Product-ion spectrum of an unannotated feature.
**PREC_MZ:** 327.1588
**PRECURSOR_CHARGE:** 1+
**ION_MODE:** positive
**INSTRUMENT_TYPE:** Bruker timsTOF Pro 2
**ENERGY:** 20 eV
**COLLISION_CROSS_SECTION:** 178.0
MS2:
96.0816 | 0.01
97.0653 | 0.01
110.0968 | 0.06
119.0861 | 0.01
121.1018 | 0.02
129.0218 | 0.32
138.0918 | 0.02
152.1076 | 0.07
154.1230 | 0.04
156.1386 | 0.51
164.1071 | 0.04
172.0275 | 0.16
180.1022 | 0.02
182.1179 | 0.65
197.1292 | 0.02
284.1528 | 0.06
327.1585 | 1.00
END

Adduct [M+H]+ -> M = 327.1588 - 1.0073 = 326.1515 Da
Taking C15H23ClN4O2 from the 44 candidates at 10 ppm (+1.7 ppm error, RDBE 6).
Diagnostic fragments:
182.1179 C10H16NO2+, loss of C5H8ClN3
172.0275 C6H7ClN3O+, loss of C9H17NO
156.1386 C9H18NO+, loss of C6H6ClN3O
154.1230 C9H16NO+, loss of C6H8ClN3O
152.1076 C9H14NO+, loss of C6H10ClN3O
129.0218 C5H6ClN2+, loss of C10H18N2O2
110.0968 C7H12N+, loss of C8H12ClN3O2
The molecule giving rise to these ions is Cn1cc(Cl)c(CNC(=O)N2CCCC3(CCOCC3)C2)n1 (C15H23ClN4O2).
